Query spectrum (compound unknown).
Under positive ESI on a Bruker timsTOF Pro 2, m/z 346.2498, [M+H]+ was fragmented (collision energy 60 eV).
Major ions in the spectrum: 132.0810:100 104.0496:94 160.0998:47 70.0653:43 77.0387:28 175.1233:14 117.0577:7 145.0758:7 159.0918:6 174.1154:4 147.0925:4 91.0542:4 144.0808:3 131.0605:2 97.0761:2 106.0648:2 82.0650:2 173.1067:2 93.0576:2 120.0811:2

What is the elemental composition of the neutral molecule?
C20H31N3O2
Compound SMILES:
COCC1CCN(C(=O)CCN2CCN(c3ccccc3)CC2)CC1
